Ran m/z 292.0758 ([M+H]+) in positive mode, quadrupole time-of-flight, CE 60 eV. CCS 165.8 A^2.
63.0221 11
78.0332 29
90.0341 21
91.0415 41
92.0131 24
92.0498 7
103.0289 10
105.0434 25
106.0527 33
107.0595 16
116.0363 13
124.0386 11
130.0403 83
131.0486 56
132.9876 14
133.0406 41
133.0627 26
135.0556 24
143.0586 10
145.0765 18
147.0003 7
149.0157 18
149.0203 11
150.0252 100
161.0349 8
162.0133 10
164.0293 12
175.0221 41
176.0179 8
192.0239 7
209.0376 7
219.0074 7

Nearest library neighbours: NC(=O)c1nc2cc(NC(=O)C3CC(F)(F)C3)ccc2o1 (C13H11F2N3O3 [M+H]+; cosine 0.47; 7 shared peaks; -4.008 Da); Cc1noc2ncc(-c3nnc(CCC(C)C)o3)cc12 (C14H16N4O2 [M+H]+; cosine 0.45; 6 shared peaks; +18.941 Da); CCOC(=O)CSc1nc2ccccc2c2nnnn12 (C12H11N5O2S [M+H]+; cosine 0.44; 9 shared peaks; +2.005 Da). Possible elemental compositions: C9H16ClF2NO5 (+0.1 ppm), C21H9NO (+0.4 ppm), C8H8F3N7O2 (-2.2 ppm), C13H13N3O3S (+2.6 ppm), C9H17F3NO2PS (+5.3 ppm); 48 CHNOPSFCl formulas within 10 ppm. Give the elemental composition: C13H13N3O3S. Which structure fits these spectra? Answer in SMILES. C=CCSc1nc2nc(C)cc(C(=O)OC)c2c(=O)[nH]1.
